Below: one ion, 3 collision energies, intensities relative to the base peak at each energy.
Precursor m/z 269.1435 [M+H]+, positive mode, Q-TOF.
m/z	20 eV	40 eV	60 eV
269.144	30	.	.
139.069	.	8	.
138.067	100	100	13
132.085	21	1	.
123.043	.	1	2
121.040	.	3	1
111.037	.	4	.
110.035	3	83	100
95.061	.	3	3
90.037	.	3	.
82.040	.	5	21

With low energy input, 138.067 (C6H8N3O+) is the prominent product ion; with high energy input, 110.035 (C4H4N3O+) is.
Predicted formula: C12H20N4OS. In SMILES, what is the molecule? CCn1cc(NC(=O)N2CC(C)SC(C)C2)cn1.
